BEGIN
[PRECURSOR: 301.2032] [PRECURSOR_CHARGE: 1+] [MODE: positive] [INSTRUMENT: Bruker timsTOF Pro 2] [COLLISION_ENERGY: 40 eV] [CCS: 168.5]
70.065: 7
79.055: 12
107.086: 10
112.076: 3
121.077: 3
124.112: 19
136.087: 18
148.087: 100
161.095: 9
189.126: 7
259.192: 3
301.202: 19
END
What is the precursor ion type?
[M+H]+
Candidate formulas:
C14H25FN4O2 (-0.8 ppm), C9H26ClFN8 (+2.1 ppm), C17H24N4O (+3.0 ppm), C17H32S2 (+4.6 ppm), C16H28O5 (+7.5 ppm); 11 CHNOPSFCl formulas within 10 ppm
Write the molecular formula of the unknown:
C17H24N4O
Q: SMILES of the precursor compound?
CC(=O)N1CCCC1C1CCCN1c1ncnc2c1CCC2
